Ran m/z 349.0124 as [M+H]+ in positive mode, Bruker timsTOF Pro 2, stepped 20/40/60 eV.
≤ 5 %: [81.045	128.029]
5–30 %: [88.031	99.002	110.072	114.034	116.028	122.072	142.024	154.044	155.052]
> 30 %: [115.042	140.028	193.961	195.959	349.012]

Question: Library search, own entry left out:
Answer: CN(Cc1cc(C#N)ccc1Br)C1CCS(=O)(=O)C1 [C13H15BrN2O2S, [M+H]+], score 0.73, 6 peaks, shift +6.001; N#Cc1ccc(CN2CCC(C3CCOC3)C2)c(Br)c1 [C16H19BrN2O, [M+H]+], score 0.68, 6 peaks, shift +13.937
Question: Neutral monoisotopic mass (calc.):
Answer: 348.0044
Question: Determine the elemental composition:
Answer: C14H13BrN4S
Question: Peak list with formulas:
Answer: 193.961 C8H5BrN+; 140.028 C5H6N3S+; 115.042 C8H5N+
Question: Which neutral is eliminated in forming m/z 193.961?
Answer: C6H9N3S
Question: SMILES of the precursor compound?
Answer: C=CCn1c(C)nnc1SCc1ccc(C#N)cc1Br
